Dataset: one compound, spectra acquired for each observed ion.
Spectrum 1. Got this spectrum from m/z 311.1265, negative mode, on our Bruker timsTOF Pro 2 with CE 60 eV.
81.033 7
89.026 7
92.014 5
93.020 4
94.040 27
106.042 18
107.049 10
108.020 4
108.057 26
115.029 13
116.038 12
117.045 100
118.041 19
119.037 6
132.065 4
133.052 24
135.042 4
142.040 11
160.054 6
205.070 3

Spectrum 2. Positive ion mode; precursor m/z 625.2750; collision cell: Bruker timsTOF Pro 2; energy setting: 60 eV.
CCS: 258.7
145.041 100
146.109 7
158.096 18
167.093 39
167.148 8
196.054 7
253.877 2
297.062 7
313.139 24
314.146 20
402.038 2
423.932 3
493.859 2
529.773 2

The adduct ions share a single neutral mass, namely 312.1338 from 311.1265 as [M-H]-, 312.1339 from 625.2750 as [2M+H]+.
Formula: C15H16N6O2
Fragments: from the [M-H]- precursor, 133.052 C6H5N4-; 118.041 C6H4N3-; 117.045 C7H5N2-; 108.057 C5H6N3-; 94.040 C4H4N3-
Name: 4-[(2S,4R)-4-methoxy-2-(1H-1,2,4-triazol-5-yl)pyrrolidine-1-carbonyl]-1H-indazole
Smiles: COC1CC(c2ncn[nH]2)N(C(=O)c2cccc3[nH]ncc23)C1
